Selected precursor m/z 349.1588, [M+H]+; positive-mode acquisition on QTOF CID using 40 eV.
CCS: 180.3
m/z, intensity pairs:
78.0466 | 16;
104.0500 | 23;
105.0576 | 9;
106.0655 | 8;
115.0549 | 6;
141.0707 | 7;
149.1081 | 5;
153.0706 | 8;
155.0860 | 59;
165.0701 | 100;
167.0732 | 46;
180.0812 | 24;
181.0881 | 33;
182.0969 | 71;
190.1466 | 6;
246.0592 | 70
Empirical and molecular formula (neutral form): C18H24N2O3S. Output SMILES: CCC(O)CN(C)Cc1cccc(NS(=O)(=O)c2ccccc2)c1. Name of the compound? N-[3-({[(2R)-2-hydroxybutyl](methyl)amino}methyl)phenyl]benzenesulfonamide.
